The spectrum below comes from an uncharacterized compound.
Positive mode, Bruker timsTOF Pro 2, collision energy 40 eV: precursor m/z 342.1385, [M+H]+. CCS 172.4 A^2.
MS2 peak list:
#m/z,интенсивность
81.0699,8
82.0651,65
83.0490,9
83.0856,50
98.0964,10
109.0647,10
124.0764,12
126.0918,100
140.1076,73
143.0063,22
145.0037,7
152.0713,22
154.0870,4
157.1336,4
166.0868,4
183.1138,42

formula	C16H21ClFN3O2
smiles	CNC(=O)CC1CCN(C(=O)NCc2ccc(Cl)cc2F)CC1
